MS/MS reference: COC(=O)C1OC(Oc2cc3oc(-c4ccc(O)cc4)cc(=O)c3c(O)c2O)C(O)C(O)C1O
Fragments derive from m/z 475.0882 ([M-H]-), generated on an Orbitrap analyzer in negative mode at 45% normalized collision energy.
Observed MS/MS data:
1) 284.0326 (int. 100)
2) 285.0406 (int. 12)
3) 475.0898 (int. 3)
